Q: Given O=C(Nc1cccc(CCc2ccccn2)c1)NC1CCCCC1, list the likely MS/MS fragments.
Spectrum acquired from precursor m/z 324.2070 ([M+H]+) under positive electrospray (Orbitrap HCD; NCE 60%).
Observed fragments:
[55.0539,13], [83.0850,12], [93.0568,88], [94.0646,3], [105.0693,30], [106.0646,37], [199.1226,21], [225.1020,100]
